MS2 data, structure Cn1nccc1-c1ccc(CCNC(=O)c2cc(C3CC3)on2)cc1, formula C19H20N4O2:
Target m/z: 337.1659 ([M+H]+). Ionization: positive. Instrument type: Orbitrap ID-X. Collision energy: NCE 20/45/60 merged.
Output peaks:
m/z	intensidad
337.166	100
228.113	51
172.099	45
185.107	23
157.076	13
144.081	10
158.096	5
143.073	4
